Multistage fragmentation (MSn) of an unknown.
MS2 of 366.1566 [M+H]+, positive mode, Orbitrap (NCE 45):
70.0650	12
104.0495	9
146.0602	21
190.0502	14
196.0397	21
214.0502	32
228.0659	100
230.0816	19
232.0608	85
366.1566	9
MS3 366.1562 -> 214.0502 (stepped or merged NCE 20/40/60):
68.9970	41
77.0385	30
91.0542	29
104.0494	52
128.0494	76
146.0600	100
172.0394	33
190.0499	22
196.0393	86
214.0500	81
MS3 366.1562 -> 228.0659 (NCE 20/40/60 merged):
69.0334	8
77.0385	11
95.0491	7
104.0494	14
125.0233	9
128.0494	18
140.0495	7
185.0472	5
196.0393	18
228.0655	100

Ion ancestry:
C19H20N5O3+ -(C7H12N4)-> C12H8NO3+
C19H20N5O3+ -(C6H10N4)-> C13H10NO3+
Molecular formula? C19H19N5O3. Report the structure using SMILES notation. COc1cc(=O)n(-c2ccccc2)cc1C(=O)N1CCC(n2nccn2)C1.
